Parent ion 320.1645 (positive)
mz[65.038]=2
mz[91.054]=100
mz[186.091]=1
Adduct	[M+H]+
Formula	C21H21NO2
Fragments	91.054 C7H7+
Rdbe	12
Smiles	COc1cccc(C2CC3C(=O)C=CC2N3Cc2ccccc2)c1
Instrument	Orbitrap ID-X
Collision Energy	60% (normalized)
